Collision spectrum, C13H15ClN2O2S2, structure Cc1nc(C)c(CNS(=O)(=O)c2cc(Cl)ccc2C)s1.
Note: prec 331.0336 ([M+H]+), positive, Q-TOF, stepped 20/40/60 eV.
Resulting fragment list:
<peak_mz>331.0341 141.0484 127.0351 142.0558 126.0375 113.0298 100.0219 114.0373</peak_mz>
<intensity>100 35 22 22 16 7 7 6</intensity>
